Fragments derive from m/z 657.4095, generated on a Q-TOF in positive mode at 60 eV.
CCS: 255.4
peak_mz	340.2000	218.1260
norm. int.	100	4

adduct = [2M+Na]+
neutral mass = 317.2103
formula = C18H27N3O2
rdbe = 7
groups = amide, imidazole
smiles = Cn1ccnc1C1OCCCC1CNC(=O)C=C1CCCCC1
name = 2-cyclohexylidene-N-{[(2R,3S)-2-(1-methyl-1H-imidazol-2-yl)oxan-3-yl]methyl}acetamide
